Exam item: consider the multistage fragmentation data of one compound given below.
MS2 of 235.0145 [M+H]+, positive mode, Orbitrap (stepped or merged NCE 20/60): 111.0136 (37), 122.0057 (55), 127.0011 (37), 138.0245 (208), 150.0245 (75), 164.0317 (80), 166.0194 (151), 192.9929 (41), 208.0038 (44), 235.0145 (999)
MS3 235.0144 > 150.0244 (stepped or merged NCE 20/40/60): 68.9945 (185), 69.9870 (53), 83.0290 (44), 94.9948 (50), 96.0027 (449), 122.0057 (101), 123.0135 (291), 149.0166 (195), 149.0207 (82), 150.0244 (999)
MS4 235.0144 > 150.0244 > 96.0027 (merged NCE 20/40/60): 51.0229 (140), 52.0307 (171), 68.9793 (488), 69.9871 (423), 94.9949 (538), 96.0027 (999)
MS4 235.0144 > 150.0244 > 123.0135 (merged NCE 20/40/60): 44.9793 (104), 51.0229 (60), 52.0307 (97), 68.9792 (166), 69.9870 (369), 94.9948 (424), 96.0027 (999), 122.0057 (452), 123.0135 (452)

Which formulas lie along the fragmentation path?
C8H6F3N2OS+ -(CF3O)-> C7H6N2S+ -(C2H2N2)-> C5H4S+
C8H6F3N2OS+ -(CF3O)-> C7H6N2S+ -(CHN)-> C6H5NS+
Q: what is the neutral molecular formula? C8H5F3N2OS. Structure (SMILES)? Nc1nc2ccc(OC(F)(F)F)cc2s1. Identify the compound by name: riluzole.
